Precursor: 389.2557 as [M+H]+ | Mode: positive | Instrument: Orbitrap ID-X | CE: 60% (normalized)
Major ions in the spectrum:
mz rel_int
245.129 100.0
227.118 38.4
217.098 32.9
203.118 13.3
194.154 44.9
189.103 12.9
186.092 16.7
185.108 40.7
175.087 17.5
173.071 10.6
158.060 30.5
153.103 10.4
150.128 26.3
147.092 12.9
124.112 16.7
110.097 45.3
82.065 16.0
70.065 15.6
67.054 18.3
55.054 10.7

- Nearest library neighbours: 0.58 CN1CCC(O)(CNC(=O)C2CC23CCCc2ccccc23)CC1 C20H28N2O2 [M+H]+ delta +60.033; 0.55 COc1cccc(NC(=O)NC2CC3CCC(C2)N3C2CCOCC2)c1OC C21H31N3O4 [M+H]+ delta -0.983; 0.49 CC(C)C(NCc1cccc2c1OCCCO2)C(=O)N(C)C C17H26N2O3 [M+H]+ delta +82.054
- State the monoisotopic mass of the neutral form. 388.2474
- Candidate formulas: C16H35F3N4OS (+0.1 ppm), C14H32N10OS (+0.8 ppm), C19H37N2O4P (-1.7 ppm), C20H37ClN2O3 (-2.2 ppm), C21H32N4O3 (+2.5 ppm); 18 CHNOPSFCl formulas within 5 ppm
- Empirical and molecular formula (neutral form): C21H32N4O3
- Write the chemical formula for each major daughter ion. 245.129 C14H17N2O2+, 185.108 C12H13N2+, 110.097 C7H12N+
- Ring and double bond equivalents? 8
- Groups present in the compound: amide, tertiary amine, aniline nitrogen, benzene ring, piperidine, morpholine
- What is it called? 4-ACETAMIDO-N-[3-(MORPHOLIN-4-YL)PROPYL]-2-(PIPERIDIN-1-YL)BENZAMIDE
- Which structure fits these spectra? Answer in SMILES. C(CCN1CCOCC1)NC(=O)c1ccc(NC(C)=O)cc1N1CCCCC1
